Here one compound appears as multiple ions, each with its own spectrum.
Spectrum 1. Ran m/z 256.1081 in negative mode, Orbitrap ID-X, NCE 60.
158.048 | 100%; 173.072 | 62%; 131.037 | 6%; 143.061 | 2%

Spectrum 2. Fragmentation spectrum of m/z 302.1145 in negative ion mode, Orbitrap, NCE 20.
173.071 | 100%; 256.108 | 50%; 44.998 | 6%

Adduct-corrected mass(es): 257.1154 from 256.1081 as [M-H]-; 257.1163 from 302.1145 as [M+HCOO]-.
1. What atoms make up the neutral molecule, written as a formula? C14H15N3O2
2. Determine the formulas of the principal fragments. from the [M+HCOO]- precursor, 256.108 C14H14N3O2-; 173.071 C10H9N2O-
3. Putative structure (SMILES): Cn1c(=O)ccc2ccc(NC(=O)NC3CC3)cc21
